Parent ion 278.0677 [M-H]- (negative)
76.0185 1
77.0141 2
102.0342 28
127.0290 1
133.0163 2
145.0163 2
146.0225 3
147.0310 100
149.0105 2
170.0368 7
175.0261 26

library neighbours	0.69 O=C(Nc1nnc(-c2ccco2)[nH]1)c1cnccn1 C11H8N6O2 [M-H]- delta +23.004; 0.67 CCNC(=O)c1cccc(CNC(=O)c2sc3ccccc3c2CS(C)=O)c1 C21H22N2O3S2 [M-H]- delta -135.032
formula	C14H9N5O2
precursor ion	C14H8N5O2-
groups	amide; nitrile; benzene ring; furan
smiles	o1ccc(-c2nnc(NC(=O)c3ccc(C#N)cc3)[nH]2)c1
name	4-cyano-N-[5-(furan-3-yl)-4H-1,2,4-triazol-3-yl]benzamide
instrument	Bruker timsTOF Pro 2
collision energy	60 eV
ccs	162.3
